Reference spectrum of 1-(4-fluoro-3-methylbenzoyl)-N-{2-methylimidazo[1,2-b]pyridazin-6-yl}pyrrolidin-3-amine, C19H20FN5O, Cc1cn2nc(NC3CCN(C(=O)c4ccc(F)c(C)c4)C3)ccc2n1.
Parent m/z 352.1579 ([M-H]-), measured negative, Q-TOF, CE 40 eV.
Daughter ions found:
| m/z | rel. int. |
|---|---|
| 107.061 | 6 |
| 109.046 | 19 |
| 118.040 | 5 |
| 131.050 | 12 |
| 132.057 | 100 |
| 134.041 | 9 |
| 146.075 | 6 |
| 147.067 | 71 |
| 147.071 | 10 |
| 172.075 | 6 |
| 186.091 | 6 |
| 187.098 | 96 |
| 199.097 | 16 |
| 199.100 | 4 |
| 214.074 | 8 |
| 324.128 | 5 |
